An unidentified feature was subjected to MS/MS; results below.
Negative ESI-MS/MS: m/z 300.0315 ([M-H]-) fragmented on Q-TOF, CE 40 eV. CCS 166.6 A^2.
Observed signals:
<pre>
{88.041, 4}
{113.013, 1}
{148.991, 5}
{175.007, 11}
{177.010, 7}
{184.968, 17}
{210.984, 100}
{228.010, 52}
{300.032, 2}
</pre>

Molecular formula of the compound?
C12H13Cl2N3O2
Identify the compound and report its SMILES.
COCC(=O)NC(C)c1nc2cc(Cl)c(Cl)cc2[nH]1
